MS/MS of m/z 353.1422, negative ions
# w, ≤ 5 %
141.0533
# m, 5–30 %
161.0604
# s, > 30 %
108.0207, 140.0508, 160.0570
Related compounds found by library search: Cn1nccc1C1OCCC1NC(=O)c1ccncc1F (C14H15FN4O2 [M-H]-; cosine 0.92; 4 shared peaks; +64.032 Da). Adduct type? [M-H]-. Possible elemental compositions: C19H19FN4O2 (+0.8 ppm), C18H24ClFN2O2 (-4.4 ppm), C15H25ClF2N2O3 (-7.6 ppm), C17H18F4N4 (+7.7 ppm); 65 CHNOPSFCl formulas within 10 ppm. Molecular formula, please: C19H19FN4O2. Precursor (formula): C19H18FN4O2-. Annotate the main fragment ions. 160.0570 C10H7FN-; 140.0508 C10H6N-; 108.0207 C4H2N3O-. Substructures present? amide; benzene ring; pyridine; pyrazole; aryl fluoride. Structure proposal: C1(Cn2cc(NC(=O)c3cc(C)nc4cc(F)ccc34)cn2)CCCO1. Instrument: Bruker timsTOF Pro 2. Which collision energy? 60 eV. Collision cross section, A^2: 191.9.
